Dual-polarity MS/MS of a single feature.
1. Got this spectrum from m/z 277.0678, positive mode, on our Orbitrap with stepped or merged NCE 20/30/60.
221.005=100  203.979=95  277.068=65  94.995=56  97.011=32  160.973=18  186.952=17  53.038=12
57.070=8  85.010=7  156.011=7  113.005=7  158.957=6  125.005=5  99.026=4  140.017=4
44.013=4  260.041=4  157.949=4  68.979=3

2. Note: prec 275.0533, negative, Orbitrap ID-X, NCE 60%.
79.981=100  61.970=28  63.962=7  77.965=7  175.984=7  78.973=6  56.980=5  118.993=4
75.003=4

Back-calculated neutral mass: 276.0605 from 277.0678 as [M+H]+, 276.0606 from 275.0533 as [M-H]-.
- Proposed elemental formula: C10H16N2O3S2
- Assign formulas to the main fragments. from the [M-H]- precursor, 175.984 C5H6NO2S2-; 79.981 H2NO2S-; 77.965 NO2S-; 63.962 O2S-; 61.970 NOS-
- Write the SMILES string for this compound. CCC(C)NC(=O)c1cc(S(N)(=O)=O)c(C)s1
